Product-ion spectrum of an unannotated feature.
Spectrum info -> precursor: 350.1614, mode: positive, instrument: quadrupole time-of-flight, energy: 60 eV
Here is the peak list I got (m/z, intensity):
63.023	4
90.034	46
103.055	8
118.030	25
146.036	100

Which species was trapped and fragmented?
[M+H]+
Which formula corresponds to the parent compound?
C19H19N5O2
Give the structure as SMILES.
O=C(NC(Cc1ccccc1)C(=O)NC1CC1)c1cccc2nn[nH]c12
Identify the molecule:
2-[(1H-1,2,3-benzotriazol-7-yl)formamido]-N-cyclopropyl-3-phenylpropanamide
